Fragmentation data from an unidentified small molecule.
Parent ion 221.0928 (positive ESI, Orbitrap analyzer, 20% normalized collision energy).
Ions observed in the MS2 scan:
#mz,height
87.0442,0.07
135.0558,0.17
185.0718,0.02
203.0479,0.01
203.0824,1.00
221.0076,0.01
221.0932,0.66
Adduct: [M+H]+
Neutral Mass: 220.0848
Precursor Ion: C11H13N2O3+
Fragments: 203.0824 C11H11N2O2+, 135.0558 C7H7N2O+, 87.0442 C4H7O2+
Neutral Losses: H2O (water) to 203.0824
Formula: C11H12N2O3
Rdbe: 7
Groups: carboxylic acid; benzene ring
Smiles: O=C(O)CCCNc1nc2ccccc2o1
